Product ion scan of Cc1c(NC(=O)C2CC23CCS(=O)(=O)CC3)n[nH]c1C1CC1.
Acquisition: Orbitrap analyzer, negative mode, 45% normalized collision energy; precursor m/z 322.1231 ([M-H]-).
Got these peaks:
| peak_mz | height | ion |
| ---: | ---: | ---: |
| 63.9619 | 0.42 | O2S- |
| 64.9697 | 0.24 | HO2S- |
| 136.0874 | 1.00 | C7H10N3- |
| 162.0666 | 0.27 | C8H8N3O- |
| 190.0976 | 0.04 | C10H12N3O- |
| 256.1450 | 0.05 | C15H18N3O- |
| 258.1602 | 0.11 | C15H20N3O- |
